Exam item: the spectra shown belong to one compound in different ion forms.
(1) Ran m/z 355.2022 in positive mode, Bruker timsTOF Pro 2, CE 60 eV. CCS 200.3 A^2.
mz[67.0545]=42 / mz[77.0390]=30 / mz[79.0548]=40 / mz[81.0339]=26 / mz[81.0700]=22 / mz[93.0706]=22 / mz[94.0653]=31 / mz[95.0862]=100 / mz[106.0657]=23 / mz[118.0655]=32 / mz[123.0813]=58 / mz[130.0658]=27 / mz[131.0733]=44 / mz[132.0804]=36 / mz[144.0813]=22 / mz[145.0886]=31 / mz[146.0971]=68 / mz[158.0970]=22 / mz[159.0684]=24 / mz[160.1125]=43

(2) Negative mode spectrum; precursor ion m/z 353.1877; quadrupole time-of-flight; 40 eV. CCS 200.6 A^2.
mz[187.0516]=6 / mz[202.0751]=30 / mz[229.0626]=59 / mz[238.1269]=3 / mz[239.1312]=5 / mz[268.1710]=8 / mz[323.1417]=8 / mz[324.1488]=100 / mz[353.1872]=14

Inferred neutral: 354.1949 from 355.2022 as [M+H]+; 354.1950 from 353.1877 as [M-H]-
{"formula": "C21H26N2O3", "fragments": "from the [M+H]+ precursor, 160.1125 C11H14N+, 146.0971 C10H12N+, 131.0733 C9H9N+, 123.0813 C8H11O+, 95.0862 C7H11+", "smiles": "c1cc(NC(=O)C2C3CCCCC32)ccc1C1(CC)CCC(=O)NC1=O", "name": "N-[4-(3-ethyl-2,6-dioxopiperidin-3-yl)phenyl]bicyclo[4.1.0]heptane-7-carboxamide"}
